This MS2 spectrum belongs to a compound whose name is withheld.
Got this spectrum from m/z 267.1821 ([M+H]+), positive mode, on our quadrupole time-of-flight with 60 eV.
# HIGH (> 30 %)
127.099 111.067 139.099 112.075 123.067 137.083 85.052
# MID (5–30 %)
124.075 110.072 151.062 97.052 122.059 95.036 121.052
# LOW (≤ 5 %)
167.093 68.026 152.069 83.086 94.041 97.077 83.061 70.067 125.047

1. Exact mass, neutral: 266.1743
2. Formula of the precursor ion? C13H23N4O2+
3. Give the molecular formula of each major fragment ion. 139.099 C6H11N4+, 127.099 C5H11N4+, 123.067 C5H7N4+, 112.075 C6H10NO+, 111.067 C4H7N4+
4. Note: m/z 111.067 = C4H7N4+
5. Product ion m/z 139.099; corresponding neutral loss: C7H12O2
6. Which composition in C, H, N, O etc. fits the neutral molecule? C13H22N4O2
7. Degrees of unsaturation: 5
8. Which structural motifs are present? amide
9. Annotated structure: CC(C)c1nnc(NC(=O)COC2CCCCC2)[nH]1
10. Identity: 2-(cyclohexyloxy)-N-[5-(propan-2-yl)-4H-1,2,4-triazol-3-yl]acetamide
